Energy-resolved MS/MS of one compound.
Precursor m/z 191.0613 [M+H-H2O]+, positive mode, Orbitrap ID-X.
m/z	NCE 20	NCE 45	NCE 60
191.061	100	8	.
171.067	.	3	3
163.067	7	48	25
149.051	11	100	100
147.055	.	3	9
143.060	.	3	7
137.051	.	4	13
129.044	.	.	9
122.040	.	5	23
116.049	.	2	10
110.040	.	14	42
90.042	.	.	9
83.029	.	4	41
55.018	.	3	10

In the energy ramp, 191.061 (C10H8FN2O+) starts as the base peak and 149.051 (C8H6FN2+) ends as it.
FRAGMENTS	163.067 C9H8FN2+, 149.051 C8H6FN2+, 137.051 C7H6FN2+
FORMULA	C10H9FN2O2
SMILES	O=C(O)CCc1nc2c(F)cccc2[nH]1
NAME	3-(4-fluoro-1H-1,3-benzodiazol-2-yl)propanoic acid
